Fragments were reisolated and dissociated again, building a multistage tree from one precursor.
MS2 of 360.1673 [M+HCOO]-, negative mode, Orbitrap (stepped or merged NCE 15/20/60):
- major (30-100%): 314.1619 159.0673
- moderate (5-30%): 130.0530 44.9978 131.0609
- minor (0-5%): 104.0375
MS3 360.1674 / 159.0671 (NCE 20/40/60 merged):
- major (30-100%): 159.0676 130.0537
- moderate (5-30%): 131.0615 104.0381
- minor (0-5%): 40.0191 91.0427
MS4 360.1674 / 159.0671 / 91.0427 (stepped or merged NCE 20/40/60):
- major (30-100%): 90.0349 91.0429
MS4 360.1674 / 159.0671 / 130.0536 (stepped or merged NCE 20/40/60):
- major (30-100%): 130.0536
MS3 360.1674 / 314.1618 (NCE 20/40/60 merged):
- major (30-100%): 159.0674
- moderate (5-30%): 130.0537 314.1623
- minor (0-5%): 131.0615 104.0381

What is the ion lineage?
C17H22N5O4-, minus C9H15NO4 gives C8H7N4-, minus C2H2N3 gives C6H5N-
C17H22N5O4-, minus C9H15NO4 gives C8H7N4-, minus HN2 gives C8H6N2-
C17H22N5O4-, minus CH2O2 gives C16H20N5O2-
Formula	C16H21N5O2
Smiles	COCCC1(CNC(=O)Nc2cccc(-n3ccnn3)c2)CC1
